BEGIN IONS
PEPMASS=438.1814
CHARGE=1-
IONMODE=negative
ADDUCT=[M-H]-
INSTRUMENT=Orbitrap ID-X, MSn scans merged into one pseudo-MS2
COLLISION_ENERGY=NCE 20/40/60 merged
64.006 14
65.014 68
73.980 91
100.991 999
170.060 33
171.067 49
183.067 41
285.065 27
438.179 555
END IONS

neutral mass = 439.1887
formula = C22H26ClN7O
groups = amide, pyridine, piperidine, pyrrolidine, imidazole, pyrazole, aryl chloride
smiles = C1CCCN1C(=O)C1CCCN(c2ccc3[nH]c(C4(n5cc(Cl)cn5)CC4)nc3n2)C1
